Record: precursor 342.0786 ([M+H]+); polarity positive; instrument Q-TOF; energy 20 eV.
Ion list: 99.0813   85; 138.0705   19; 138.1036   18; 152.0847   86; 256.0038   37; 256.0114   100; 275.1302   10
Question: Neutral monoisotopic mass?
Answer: 341.0709
Question: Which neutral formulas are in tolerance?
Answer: C13H15F4NO3S (+1.3 ppm), C22H7N5 (+3.5 ppm), C8H16ClF4N5OS (+3.8 ppm), C12H21Cl2N3O2S (-5.4 ppm); 94 CHNOPSFCl formulas within 10 ppm
Question: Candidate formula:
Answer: C13H15F4NO3S
Question: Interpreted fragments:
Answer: 99.0813 C6H11O+
Question: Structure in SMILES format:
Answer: O=S(=O)(NCC1CCCOC1)c1ccc(F)c(C(F)(F)F)c1
Question: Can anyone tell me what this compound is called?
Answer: 4-fluoro-N-[(oxan-3-yl)methyl]-3-(trifluoromethyl)benzene-1-sulfonamide
